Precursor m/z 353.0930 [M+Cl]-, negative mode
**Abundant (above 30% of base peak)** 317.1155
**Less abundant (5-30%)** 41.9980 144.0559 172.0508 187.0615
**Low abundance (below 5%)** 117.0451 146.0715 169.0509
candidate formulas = C14H23O6P (+1.2 ppm), C8H23ClN6O3S (-1.5 ppm), C16H27ClS2 (-2.1 ppm), C17H14N6O (+2.2 ppm), C11H24FO7P (-2.4 ppm); 31 CHNOPSFCl formulas within 5 ppm
formula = C17H14N6O
fragments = 187.0615 C9H7N4O-, 144.0559 C8H6N3-, 41.9980 CNO-
diagnostic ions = 41.9980 = cyanate
smiles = O=C(NCc1nc2ccccc2[nH]1)c1cc(-c2ccncc2)n[nH]1
instrument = Orbitrap ID-X
collision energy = NCE 15/20/60 merged
